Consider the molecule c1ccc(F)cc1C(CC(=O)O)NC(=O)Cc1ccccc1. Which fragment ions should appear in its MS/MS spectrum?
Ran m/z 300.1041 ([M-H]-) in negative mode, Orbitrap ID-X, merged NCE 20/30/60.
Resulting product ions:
(41.9980, 146) CNO-
(59.0133, 21) C2H3O2-
(101.0390, 60) C8H5-
(121.0452, 431) C8H6F-
(182.0613, 1000)
(300.1031, 271) C17H15FNO3-
